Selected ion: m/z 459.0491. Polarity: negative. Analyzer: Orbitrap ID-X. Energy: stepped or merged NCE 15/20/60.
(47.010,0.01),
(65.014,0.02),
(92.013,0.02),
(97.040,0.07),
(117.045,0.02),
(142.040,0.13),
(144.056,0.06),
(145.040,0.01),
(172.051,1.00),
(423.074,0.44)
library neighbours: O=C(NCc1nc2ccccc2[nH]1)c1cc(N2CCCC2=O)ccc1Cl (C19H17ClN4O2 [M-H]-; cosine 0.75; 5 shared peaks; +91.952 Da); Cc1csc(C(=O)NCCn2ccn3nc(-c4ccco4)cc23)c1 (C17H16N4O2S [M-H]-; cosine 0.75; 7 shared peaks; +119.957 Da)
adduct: [M+Cl]-
neutral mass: 424.0817
formula: C18H15F3N4O3S
groups: sulfonamide, benzene ring, furan, imidazole, pyrazole, trifluoromethyl
smiles: O=S(=O)(NCCn1ccn2nc(-c3ccco3)cc12)c1ccc(C(F)(F)F)cc1
